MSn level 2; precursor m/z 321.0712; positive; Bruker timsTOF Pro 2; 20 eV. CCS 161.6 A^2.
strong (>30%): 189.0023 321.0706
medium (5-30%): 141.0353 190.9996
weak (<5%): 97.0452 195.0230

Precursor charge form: [M+H]+. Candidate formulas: C15H13FN2O3S (+2.6 ppm), C12H17FN2O3S2 (-7.9 ppm), C10H16N4O4S2 (+8.2 ppm); 90 CHNOPSFCl formulas within 10 ppm. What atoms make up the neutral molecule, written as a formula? C15H13FN2O3S. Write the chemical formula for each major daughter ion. 189.0023 C7H6FO3S+. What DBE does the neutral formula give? 10. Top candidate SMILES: COc1cc(F)ccc1S(=O)(=O)n1c(C)nc2ccccc21.
